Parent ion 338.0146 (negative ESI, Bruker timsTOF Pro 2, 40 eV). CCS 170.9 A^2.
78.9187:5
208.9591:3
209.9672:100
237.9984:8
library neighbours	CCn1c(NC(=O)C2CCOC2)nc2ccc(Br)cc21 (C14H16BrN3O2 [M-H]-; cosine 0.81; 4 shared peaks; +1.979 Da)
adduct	[M-H]-
neutral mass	339.0219
formula	C13H14BrN3O3
fragments	237.9984 C9H9BrN3-; 209.9672 C7H5BrN3-; 78.9187 Br-
smiles	CCn1c(NC(=O)CCC(=O)O)nc2ccc(Br)cc21
name	3-[(6-bromo-1-ethyl-1H-1,3-benzodiazol-2-yl)carbamoyl]propanoic acid
